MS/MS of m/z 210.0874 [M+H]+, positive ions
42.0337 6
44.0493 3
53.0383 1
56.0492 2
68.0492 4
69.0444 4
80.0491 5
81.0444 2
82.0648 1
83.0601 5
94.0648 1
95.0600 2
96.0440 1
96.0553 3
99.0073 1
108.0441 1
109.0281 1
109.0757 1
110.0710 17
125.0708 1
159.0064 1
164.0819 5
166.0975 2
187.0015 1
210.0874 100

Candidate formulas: C9H11N3O3 (+0.4 ppm), C7H13F2N3S (+1.4 ppm). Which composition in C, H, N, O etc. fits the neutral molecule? C9H11N3O3. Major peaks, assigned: 164.0819 C8H10N3O+; 110.0710 C5H8N3+; 83.0601 C4H7N2+; 69.0444 C3H5N2+; 68.0492 C4H6N+; 42.0337 C2H4N+. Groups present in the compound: carboxylic acid, lactam, pyrazole. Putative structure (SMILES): Cn1cc(N2CC(C(=O)O)CC2=O)cn1. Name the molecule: 1-(1-methyl-1H-pyrazol-4-yl)-5-oxopyrrolidine-3-carboxylic acid. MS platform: Orbitrap ID-X. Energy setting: merged NCE 15/20/30/60.
